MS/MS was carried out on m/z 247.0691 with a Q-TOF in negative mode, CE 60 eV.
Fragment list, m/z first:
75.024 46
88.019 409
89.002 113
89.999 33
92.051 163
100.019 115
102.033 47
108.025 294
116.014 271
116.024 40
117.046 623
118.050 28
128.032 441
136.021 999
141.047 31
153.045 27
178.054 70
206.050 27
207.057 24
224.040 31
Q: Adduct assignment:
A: [M-H]-
Q: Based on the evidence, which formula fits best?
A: C13H10F2N2O
Q: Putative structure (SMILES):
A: Cc1ncccc1C(=O)Nc1cccc(F)c1F
